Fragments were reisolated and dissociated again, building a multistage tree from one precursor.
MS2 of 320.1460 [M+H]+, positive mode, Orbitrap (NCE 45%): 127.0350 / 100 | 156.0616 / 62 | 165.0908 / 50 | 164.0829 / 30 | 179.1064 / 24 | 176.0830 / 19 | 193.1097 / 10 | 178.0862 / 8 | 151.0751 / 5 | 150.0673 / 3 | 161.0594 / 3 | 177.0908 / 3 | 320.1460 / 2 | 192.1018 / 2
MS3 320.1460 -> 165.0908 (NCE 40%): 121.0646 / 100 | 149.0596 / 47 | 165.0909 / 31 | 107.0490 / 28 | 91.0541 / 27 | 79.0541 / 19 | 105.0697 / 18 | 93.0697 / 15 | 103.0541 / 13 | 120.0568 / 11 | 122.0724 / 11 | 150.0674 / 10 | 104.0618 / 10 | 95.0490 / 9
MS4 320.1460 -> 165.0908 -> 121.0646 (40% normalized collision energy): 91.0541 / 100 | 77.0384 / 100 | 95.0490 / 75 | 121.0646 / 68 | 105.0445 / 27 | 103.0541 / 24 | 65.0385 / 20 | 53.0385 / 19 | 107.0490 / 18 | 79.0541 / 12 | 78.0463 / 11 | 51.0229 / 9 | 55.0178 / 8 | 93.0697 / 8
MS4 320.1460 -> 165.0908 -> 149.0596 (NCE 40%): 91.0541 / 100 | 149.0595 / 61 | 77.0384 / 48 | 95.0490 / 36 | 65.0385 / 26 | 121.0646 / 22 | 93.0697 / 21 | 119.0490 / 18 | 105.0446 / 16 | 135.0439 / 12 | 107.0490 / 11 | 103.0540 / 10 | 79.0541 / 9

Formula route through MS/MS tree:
C18H20F2NO2+ -(C8H7F2N)-> C10H13O2+ -(C2H4O)-> C8H9O+
C18H20F2NO2+ -(C8H7F2N)-> C10H13O2+ -(CH4)-> C9H9O2+
1. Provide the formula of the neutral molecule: C18H19F2NO2
2. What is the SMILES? COc1cc2c(cc1OC)CN(Cc1cc(F)cc(F)c1)CC2
